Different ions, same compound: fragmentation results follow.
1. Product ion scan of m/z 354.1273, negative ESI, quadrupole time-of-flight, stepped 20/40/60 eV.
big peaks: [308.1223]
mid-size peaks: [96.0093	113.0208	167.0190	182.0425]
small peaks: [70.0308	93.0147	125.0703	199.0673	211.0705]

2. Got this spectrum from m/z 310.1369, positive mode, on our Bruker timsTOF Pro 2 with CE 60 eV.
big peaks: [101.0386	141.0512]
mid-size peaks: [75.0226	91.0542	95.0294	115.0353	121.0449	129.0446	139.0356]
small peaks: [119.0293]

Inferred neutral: 309.1291 from 354.1273 as [M+HCOO]-, 309.1296 from 310.1369 as [M+H]+
FORMULA: C15H17F2N3O2
FRAGMENTS: from the [M+HCOO]- precursor, 308.1223 C15H16F2N3O2-; 211.0705 C10H9F2N2O-; 182.0425 C9H6F2NO-; 167.0190 C8H3F2NO-; 113.0208 C6H3F2-
SMILES: CCc1cc(CNC(=O)NC(C)c2ccc(F)c(F)c2)on1
